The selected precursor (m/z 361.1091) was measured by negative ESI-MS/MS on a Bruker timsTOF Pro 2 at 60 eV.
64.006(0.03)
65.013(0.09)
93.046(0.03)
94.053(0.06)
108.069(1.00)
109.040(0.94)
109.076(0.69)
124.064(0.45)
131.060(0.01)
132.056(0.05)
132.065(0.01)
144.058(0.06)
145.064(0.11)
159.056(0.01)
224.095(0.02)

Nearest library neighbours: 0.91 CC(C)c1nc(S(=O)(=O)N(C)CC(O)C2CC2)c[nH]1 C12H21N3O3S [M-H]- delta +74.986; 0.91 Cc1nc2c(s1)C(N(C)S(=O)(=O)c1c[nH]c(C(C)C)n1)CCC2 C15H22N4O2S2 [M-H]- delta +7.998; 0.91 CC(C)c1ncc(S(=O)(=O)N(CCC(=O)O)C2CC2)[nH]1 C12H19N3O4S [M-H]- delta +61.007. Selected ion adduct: [M-H]-. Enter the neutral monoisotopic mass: 362.1161. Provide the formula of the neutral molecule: C15H18N6O3S. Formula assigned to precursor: C15H17N6O3S-. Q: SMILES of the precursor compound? Cc1c(NS(=O)(=O)c2c[nH]c(C(C)C)n2)cccc1-n1cn[nH]c1=O.
